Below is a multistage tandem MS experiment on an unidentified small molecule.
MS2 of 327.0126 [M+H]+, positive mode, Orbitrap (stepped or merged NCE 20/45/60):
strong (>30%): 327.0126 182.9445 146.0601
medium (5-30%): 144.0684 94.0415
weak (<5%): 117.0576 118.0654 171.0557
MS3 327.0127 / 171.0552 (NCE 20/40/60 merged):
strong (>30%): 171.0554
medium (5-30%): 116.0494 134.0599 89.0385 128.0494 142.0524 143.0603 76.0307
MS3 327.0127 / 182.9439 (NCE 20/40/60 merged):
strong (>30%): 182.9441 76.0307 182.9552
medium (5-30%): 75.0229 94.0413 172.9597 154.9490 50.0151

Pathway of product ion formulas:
C16H12BrN2O+, minus C6H5Br gives C10H7N2O+
C16H12BrN2O+, minus C9H8N2 gives C7H4BrO+
- Molecular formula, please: C16H11BrN2O
- Give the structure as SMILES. O=C(Nc1cccc2ncccc12)c1ccccc1Br
- Which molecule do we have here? 2-bromo-N-quinolin-5-ylbenzamide
